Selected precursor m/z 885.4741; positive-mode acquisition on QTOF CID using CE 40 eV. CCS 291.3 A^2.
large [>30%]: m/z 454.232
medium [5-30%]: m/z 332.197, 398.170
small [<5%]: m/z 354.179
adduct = [2M+Na]+
neutral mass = 431.2420
formula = C23H33N3O5
fragments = 454.232 C23H33N3NaO5+; 398.170 C21H24N3O5+; 332.197 C18H26N3O3+
smiles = CC(C)(C)OC(=O)N1CCCCC1CNC(=O)C(=O)N1CCc2ccccc2C1CO
